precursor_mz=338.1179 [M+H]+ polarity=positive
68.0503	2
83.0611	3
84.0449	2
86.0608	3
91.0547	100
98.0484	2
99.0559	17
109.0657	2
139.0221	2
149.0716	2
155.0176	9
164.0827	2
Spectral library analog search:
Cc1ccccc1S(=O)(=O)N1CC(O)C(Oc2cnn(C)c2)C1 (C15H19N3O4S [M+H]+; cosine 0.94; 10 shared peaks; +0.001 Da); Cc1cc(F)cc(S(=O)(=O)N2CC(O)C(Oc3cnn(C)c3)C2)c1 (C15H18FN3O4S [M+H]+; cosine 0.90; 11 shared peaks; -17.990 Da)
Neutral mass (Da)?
337.1096
So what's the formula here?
C15H19N3O4S
Major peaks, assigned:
155.0176 C7H7O2S+, 99.0559 C4H7N2O+, 91.0547 C7H7+
Compute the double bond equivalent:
8
What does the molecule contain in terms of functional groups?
alcohol, sulfonamide, benzene ring, pyrrolidine, pyrazole
Predicted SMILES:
Cc1cccc(S(=O)(=O)N2CC(O)C(Oc3cnn(C)c3)C2)c1
MS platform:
Bruker timsTOF Pro 2
Energy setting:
40 eV
Collision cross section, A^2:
175.9
